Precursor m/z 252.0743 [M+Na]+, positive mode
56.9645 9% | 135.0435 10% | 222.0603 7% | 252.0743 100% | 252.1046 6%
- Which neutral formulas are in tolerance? C12H11N3O2 (-0.2 ppm), C9H15ClF3N (+2.5 ppm), C7H12ClN7 (+3.5 ppm), C6H17Cl2N5 (-4.5 ppm); 5 CHNOPSFCl formulas within 5 ppm
- Which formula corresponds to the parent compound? C12H11N3O2
- Number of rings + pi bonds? 9
- NPClassifier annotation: Alkaloids; Nicotinic acid alkaloids
- Structure, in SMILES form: COc1cc(C=NO)nc(-c2ccccn2)c1
- Give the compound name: (E)-4-Methoxy(2,2'-bipyridine)-6-carboxaldehyde oxime
- Family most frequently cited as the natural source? Streptomycetaceae
- MS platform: Orbitrap ID-X
- Which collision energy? NCE 20/30/60 merged
